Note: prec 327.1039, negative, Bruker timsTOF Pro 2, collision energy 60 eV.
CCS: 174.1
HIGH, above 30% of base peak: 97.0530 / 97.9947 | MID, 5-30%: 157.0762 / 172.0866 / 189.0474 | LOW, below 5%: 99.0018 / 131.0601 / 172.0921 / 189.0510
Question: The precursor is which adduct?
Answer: [M-H]-
Question: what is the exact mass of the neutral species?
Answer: 328.1106
Question: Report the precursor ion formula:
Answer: C15H15N6OS-
Question: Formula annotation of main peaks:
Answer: 157.0762 C10H9N2-, 97.9947 C3H2N2S-, 97.0530 C3H5N4-
Question: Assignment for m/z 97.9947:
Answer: C3H2N2S-
Question: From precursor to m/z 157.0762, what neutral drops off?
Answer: C5H6N4OS
Question: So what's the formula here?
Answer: C15H16N6OS
Question: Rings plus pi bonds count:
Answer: 11
Question: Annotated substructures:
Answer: amide, thioether, benzene ring, imidazole
Question: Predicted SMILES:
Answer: Cc1ccccc1-n1ccnc1SCC(=O)NCc1c[nH]nn1
Question: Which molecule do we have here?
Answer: 2-{[1-(2-methylphenyl)-1H-imidazol-2-yl]sulfanyl}-N-[(1H-1,2,3-triazol-4-yl)methyl]acetamide
